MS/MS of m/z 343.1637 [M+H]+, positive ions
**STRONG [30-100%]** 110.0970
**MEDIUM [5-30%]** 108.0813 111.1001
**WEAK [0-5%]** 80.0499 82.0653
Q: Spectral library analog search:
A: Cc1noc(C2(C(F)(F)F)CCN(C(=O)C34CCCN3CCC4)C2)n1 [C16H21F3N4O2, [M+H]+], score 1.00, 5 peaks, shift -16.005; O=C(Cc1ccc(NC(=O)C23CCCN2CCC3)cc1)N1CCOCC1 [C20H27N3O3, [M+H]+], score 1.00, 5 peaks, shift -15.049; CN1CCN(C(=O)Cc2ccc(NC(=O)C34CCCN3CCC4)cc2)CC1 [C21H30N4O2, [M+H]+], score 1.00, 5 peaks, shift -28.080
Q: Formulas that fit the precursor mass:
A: C13H31N2O2PS2 (-0.1 ppm), C14H23ClN6O2 (-2.0 ppm), C17H21F3N2O2 (+2.7 ppm), C15H20F6N2 (+9.8 ppm); 57 CHNOPSFCl formulas within 10 ppm
Q: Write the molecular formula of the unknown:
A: C17H21F3N2O2
Q: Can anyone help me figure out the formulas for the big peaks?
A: 110.0970 C7H12N+; 108.0813 C7H10N+; 82.0653 C5H8N+
Q: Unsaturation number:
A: 7
Q: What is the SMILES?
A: O=C(NCCOc1ccc(C(F)(F)F)cc1)C12CCCN1CCC2
Q: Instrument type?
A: Bruker timsTOF Pro 2
Q: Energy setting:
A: 60 eV
Q: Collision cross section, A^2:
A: 178.0
